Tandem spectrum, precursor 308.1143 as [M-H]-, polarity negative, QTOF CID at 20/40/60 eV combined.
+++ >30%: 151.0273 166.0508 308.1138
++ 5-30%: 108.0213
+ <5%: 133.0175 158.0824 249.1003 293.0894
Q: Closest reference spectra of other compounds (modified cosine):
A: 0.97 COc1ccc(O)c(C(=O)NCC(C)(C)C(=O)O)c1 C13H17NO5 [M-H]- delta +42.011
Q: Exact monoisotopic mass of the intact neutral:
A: 309.1212
Q: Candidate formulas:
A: C15H19NO6 (+1.1 ppm), C13H21F2NO3S (+1.8 ppm), C14H20N3O3P (-8.6 ppm), C13H18F3NO4 (+9.0 ppm); 31 CHNOPSFCl formulas within 10 ppm
Q: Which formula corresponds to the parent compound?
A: C15H19NO6
Q: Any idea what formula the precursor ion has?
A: C15H18NO6-
Q: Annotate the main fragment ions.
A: 166.0508 C8H8NO3-, 151.0273 C7H5NO3-, 108.0213 C6H4O2-
Q: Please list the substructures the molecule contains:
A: carboxylic acid, amide, phenol, methoxy, benzene ring
Q: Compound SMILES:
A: COc1ccc(O)c(C(=O)NCC2(C(=O)O)CCOCC2)c1
